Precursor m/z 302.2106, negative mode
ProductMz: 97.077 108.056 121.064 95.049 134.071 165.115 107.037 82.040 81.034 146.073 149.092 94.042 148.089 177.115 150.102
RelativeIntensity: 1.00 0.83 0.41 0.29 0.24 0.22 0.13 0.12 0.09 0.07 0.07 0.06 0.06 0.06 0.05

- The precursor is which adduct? [M-H]-
- MONOISOTOPIC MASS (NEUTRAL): 303.2171
- Best-fit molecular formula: C15H25N7
- Enter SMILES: Cc1nc(C2CCCCN2Cc2ncnn2CC(C)C)n[nH]1
- Instrument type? Bruker timsTOF Pro 2
- Which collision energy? 60 eV
- Collision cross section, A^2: 184.9
